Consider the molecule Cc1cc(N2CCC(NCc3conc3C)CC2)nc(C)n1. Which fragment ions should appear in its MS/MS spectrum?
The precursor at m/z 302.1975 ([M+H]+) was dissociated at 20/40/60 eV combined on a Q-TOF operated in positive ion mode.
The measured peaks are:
107.0608 9 C6H7N2+
108.0685 8 C6H8N2+
109.0762 6 C6H9N2+
124.0880 3 C6H10N3+
136.0875 50 C7H10N3+
148.0876 4 C8H10N3+
150.1030 12 C8H12N3+
162.1032 10 C9H12N3+
190.1345 15 C11H16N3+
205.1453 4 C11H17N4+
219.1608 5 C12H19N4+
302.1984 100 C16H24N5O+
CCS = 173.2
